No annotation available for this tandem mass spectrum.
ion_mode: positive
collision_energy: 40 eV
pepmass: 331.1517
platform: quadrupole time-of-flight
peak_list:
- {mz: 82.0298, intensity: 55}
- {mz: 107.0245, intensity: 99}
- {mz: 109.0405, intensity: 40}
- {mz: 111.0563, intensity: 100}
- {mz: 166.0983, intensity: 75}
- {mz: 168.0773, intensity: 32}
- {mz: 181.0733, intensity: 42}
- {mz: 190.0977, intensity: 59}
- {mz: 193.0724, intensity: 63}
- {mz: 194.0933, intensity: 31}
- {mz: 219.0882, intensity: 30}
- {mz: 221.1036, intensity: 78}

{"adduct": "[M+H]+", "neutral_mass": "330.1440", "fragments": "221.1036 C10H13N4O2+; 111.0563 C5H7N2O+; 107.0245 C5H3N2O+", "formula": "C15H18N6O3", "rdbe": "10", "groups": "aniline nitrogen, nitrile, piperidine, pyrimidine", "smiles": "Cc1noc(C2CCCN(c3c(C#N)c(=O)n(C)c(=O)n3C)C2)n1"}
